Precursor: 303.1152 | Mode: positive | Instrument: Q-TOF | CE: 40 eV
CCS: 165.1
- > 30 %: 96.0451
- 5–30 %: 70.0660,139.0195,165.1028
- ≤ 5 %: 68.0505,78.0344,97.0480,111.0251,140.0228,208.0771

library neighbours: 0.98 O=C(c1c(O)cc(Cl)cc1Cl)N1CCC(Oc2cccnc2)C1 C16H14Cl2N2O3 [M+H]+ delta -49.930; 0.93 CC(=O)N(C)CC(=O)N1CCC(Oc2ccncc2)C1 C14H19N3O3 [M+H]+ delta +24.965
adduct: [M+H]+
candidate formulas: C11H19ClN6S (-0.4 ppm), C17H19O3P (+2.5 ppm), C16H15FN2O3 (+4.1 ppm); 50 CHNOPSFCl formulas within 10 ppm
formula: C16H15FN2O3
fragments: 165.1028 C9H13N2O+; 139.0195 C7H4FO2+; 70.0660 C4H8N+
smiles: O=C(c1ccc(F)cc1O)N1CCC(Oc2cccnc2)C1
name: 5-fluoro-2-[3-(pyridin-3-yloxy)pyrrolidine-1-carbonyl]phenol
